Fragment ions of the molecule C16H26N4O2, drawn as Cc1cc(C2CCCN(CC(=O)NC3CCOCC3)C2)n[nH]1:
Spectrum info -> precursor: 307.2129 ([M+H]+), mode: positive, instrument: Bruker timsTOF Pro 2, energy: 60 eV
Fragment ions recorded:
**Big peaks [above 30% of base peak]** 178.135 [C10H16N3+] / 149.108 [C9H13N2+] / 135.092 [C8H11N2+] / 109.077 [C6H9N2+] / 95.060 [C5H7N2+] / 82.065 [C5H8N+]
**Mid-size peaks [5-30%]** 163.111 / 162.103 [C9H12N3+] / 150.102 [C8H12N3+] / 147.092 [C9H11N2+] / 133.076 [C8H9N2+] / 121.076 [C7H9N2+] / 120.068 [C7H8N2+] / 108.080 [C7H10N+] / 106.065 [C7H8N+] / 97.076 [C5H9N2+] / 94.065 [C6H8N+] / 93.057 [C6H7N+] / 83.060 [C4H7N2+] / 80.050 [C5H6N+]
